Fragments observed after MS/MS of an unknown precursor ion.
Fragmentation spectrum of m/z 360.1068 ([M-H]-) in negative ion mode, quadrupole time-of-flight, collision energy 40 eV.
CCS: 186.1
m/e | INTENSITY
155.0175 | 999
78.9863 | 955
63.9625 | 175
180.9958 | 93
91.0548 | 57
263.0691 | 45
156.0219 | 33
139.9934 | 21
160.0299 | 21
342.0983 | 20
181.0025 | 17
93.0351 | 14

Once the [M-H]- adduct is accounted for, M = 360.1068 + 1.0073 = 361.1141 Da.
Candidate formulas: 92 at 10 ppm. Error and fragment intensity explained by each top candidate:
C13H21FN5O2PS +0.9 ppm, 100%
C14H20F5NO2S +1.6 ppm, 99%
C19H20FNO3S -2.0 ppm, 100%
C12H17F2N7O2S +2.3 ppm, 99%
C14H23N3O4S2 +3.0 ppm, 99%
Tied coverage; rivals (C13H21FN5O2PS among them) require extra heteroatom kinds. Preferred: C19H20FNO3S, -2.0 ppm, RDBE 10.
MS2 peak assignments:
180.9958 C8H5O3S-, loss of C11H14FN
155.0175 C7H7O2S-, loss of C12H12FNO
91.0548 C7H7-, loss of C12H12FNO3S
78.9863 CH3O2S-, loss of C18H16FNO
63.9625 O2S-, loss of C19H19FNO
Fragment-to-structure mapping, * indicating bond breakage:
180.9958 *C(=O)c1ccccc1S(C)(=O)=O
155.0175 *c1ccccc1S(C)(=O)=O
78.9863 *S(C)(=O)=O
Top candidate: N-[3-(3-fluorophenyl)cyclopentyl]-2-methanesulfonylbenzamide, C19H20FNO3S, SMILES CS(=O)(=O)c1ccccc1C(=O)NC1CCC(c2cccc(F)c2)C1
A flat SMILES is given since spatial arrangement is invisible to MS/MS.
